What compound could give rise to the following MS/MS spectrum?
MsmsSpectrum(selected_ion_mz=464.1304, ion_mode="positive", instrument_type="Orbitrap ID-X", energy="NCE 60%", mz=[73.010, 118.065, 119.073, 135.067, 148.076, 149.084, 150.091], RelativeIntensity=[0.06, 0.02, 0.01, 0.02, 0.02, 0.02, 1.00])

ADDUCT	[M+H]+
FORMULA	C21H25N3O5S2
RDBE	11
SMILES	COc1ccc(N(C(C)C(=O)NN=Cc2ccc(OC3CSC3)cc2)S(C)(=O)=O)cc1
